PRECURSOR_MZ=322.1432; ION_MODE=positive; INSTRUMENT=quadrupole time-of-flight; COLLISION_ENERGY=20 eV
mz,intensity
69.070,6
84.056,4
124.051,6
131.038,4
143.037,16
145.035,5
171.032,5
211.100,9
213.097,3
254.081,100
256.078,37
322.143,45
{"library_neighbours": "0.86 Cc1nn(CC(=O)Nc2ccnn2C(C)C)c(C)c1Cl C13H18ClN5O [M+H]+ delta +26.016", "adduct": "[M+H]+", "formula": "C15H20ClN5O", "precursor_ion": "C15H21ClN5O+", "fragments": "254.081 C10H13ClN5O+; 171.032 C7H8ClN2O+; 143.037 C6H8ClN2+; 124.051 C5H6N3O+; 69.070 C5H9+", "groups": "amide; pyrazole; aryl chloride", "smiles": "C(C)(C1CC1)n1nccc1NC(=O)Cn1nc(C)c(Cl)c1C"}
